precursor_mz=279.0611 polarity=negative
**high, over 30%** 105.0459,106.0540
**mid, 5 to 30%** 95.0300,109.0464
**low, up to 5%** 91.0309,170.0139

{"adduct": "[M-H]-", "candidate_formulas": "C13H13FN2O2S (+0.7 ppm), C10H14F2N2O3S (-3.4 ppm), C12H18ClFO2S (-5.8 ppm), C13H16N2OS2 (-7.2 ppm), C10H15Cl2FN4 (+9.3 ppm); 41 CHNOPSFCl formulas within 10 ppm", "formula": "C13H13FN2O2S", "rdbe": "8", "name": "1-(3-fluorophenyl)-N-(3-methylpyridin-2-yl)methanesulfonamide", "smiles": "Cc1cccnc1NS(=O)(=O)Cc1cccc(F)c1", "instrument": "Bruker timsTOF Pro 2", "collision_energy": "40 eV", "ccs": "160.3"}
